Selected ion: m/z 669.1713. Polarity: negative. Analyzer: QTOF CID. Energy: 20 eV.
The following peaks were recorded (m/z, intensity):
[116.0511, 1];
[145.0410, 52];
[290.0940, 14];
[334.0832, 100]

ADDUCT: [2M-H]-
NEUTRAL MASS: 335.0906
FORMULA: C18H13N3O4
GROUPS: carboxylic acid, amide, benzene ring, pyridine
SMILES: C(=O)(c1cc(-c2ccncc2)on1)N1CC(C(=O)O)c2ccccc21
